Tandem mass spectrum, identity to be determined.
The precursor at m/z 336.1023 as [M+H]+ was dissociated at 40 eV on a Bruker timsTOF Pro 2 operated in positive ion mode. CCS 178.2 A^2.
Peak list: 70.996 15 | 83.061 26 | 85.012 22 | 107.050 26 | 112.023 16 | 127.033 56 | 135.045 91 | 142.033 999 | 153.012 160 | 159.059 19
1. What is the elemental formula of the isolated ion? C15H18N3O4S+
2. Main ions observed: 153.012 C6H5N2OS+, 142.033 C6H8NOS+, 135.045 C8H7O2+, 127.033 C5H7N2S+
3. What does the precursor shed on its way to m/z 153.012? C9H13NO3
4. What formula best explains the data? C15H17N3O4S
5. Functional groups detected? carboxylic acid; methoxy; urea; benzene ring; thiazole
6. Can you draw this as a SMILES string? COCc1nc(CNC(=O)NCc2ccc(C(=O)O)cc2)cs1
